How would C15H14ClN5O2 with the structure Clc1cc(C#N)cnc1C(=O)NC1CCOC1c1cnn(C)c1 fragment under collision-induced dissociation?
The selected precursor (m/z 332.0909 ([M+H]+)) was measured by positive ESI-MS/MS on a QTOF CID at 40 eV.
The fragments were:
strong (>30%): 136.9904 [C6H2ClN2+] 95.0607 [C5H7N2+] 164.9856 [C7H2ClN2O+] 232.0277 [C11H7ClN3O+]
medium (5-30%): 149.0951 133.0768 [C8H9N2+] 121.0762 [C7H9N2+] 176.0820 [C9H10N3O+] 151.0061 [C7H4ClN2+] 204.0330 [C10H7ClN3+] 296.0702 [C15H11ClN5+] 123.0557 [C6H7N2O+] 206.0123 [C9H5ClN3O+] 109.0763 [C6H9N2+] 148.0873 [C8H10N3+] 123.0918 [C7H11N2+]
CCS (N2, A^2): 184.3
